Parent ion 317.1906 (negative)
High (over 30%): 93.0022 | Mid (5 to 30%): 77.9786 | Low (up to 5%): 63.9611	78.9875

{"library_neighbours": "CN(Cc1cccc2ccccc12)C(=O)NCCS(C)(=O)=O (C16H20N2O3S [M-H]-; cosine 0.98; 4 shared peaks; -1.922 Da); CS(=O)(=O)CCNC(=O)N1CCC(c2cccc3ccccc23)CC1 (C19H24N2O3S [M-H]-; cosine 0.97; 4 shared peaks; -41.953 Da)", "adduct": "[M-H]-", "neutral_mass": "318.1977", "formula": "C15H30N2O3S", "smiles": "CC(C)CCC1CCCCN1C(=O)NC(C)CS(C)(=O)=O", "name": "N-(1-methanesulfonylpropan-2-yl)-2-(3-methylbutyl)piperidine-1-carboxamide", "instrument": "Bruker timsTOF Pro 2", "collision_energy": "40 eV", "ccs": "179.7"}
